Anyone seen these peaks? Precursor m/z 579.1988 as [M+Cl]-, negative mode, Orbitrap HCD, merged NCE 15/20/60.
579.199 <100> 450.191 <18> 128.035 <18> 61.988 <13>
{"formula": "C29H36O10", "fragments": "450.191 C23H30O9-", "smiles": "CC(=O)OC12COC1CC(O)C1(C)C(=O)C(O)C3=C(C)C(O)CC(O)(C(OC(=O)c4ccccc4)C21)C3(C)C", "name": "10-Deacetylbaccatin III", "reported_from": "Taxus baccata, Taxus wallichiana, Taxus cuspidata, Taxus brevifolia and 3 more"}
